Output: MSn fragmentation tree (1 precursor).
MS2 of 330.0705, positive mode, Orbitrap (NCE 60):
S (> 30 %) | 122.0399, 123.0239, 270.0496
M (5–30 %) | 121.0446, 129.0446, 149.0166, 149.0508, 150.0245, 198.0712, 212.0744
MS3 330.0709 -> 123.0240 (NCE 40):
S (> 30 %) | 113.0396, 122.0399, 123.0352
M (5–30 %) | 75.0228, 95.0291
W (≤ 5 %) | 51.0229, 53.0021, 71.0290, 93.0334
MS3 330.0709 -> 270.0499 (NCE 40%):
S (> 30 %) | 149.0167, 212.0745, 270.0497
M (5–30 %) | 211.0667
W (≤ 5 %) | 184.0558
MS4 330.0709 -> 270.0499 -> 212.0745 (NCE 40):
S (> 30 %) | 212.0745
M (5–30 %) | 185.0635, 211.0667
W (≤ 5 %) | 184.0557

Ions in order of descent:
C16H13FN3O2S+ -(C2H4O2)-> C14H9FN3S+
{"adduct": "[M+H]+", "formula": "C16H12FN3O2S", "smiles": "n1(-c2ccccc2)c(SCC(=O)O)nnc1-c1ccc(F)cc1"}
